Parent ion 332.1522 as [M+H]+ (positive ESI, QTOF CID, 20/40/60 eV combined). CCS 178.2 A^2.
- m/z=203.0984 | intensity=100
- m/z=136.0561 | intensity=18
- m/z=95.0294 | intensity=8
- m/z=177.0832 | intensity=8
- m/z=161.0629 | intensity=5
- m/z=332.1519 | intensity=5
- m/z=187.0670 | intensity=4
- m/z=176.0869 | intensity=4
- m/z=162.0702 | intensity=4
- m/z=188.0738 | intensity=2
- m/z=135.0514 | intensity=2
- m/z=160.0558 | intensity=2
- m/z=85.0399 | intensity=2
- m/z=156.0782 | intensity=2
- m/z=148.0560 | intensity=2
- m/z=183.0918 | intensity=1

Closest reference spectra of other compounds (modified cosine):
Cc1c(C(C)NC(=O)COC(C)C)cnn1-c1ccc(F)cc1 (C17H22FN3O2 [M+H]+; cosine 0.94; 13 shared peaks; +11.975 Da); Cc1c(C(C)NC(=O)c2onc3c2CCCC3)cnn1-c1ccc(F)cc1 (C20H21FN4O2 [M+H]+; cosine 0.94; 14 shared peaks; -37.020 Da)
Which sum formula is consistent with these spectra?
C16H18FN5O2
Key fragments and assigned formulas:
203.0984 C12H12FN2+, 187.0670 C11H8FN2+, 177.0832 C10H10FN2+, 95.0294 C6H4F+
What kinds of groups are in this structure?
amide; urea; benzene ring; pyrazole; aryl fluoride
Tentative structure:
Cc1c(C(C)NC(=O)C2CNC(=O)N2)cnn1-c1ccc(F)cc1
Identified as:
N-{1-[1-(4-fluorophenyl)-5-methyl-1H-pyrazol-4-yl]ethyl}-2-oxoimidazolidine-4-carboxamide
